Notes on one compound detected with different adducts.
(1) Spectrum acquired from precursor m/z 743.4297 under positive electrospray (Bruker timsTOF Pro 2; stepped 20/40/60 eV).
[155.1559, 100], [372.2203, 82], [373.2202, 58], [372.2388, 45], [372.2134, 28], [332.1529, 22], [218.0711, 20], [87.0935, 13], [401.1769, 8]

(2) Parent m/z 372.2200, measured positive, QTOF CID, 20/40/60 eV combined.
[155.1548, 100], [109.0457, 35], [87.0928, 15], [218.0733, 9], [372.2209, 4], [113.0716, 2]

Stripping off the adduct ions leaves 371.2112 from 743.4297 as [2M+H]+; 371.2127 from 372.2200 as [M+H]+.
Question: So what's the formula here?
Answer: C20H26FN5O
Question: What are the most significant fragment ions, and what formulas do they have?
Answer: from the [2M+H]+ precursor, 155.1559 C9H19N2+; 87.0935 C4H11N2+
Question: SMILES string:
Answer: O=C(Nc1ccnn1Cc1ccccc1F)N1CCN(C2CCCC2)CC1
